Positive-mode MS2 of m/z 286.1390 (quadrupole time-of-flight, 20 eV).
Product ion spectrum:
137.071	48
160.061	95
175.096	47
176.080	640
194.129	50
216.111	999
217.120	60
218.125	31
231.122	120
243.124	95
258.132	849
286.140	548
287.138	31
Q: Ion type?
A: [M+Na]+
Q: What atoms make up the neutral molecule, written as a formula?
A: C11H17N7O
Q: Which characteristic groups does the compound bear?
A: amide; pyrazole
Q: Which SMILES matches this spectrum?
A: CC(C)n1ccc(C(=O)NC(C)(C)c2nnn[nH]2)n1
